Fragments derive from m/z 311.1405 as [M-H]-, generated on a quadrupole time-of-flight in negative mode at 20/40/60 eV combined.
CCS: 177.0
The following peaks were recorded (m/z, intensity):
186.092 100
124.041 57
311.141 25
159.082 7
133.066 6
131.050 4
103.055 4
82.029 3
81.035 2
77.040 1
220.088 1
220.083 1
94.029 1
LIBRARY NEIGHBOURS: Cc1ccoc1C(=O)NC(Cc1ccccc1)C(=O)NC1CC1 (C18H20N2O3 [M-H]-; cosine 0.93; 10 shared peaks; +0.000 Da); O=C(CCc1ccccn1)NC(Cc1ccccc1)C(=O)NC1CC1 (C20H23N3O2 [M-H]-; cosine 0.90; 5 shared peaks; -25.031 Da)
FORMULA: C18H20N2O3
FRAGMENTS: 186.092 C12H12NO-, 159.082 C11H11O-, 133.066 C9H9O-, 131.050 C9H7O-, 124.041 C6H6NO2-
SMILES: Cc1occc1C(=O)NC(Cc1ccccc1)C(=O)NC1CC1
